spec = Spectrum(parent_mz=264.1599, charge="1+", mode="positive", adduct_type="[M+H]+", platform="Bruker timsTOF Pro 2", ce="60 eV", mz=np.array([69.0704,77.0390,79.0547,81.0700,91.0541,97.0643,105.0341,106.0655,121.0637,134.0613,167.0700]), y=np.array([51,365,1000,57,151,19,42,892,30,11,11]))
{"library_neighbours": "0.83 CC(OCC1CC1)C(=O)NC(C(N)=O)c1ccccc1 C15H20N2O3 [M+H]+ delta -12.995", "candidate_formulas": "C15H21NO3 (+1.8 ppm), C13H18FN5 (-7.6 ppm), C8H18FN7O2 (+7.7 ppm); 8 CHNOPSFCl formulas within 10 ppm", "formula": "C15H21NO3", "fragments": "106.0655 C7H8N+; 91.0541 C7H7+; 81.0700 C6H9+; 79.0547 C6H7+; 77.0390 C6H5+", "diagnostic_ions": "91.0541 = benzyl/tropylium, 77.0390 = phenyl", "smiles": "COC(C(=O)NC1(C)CCOCC1)c1ccccc1"}
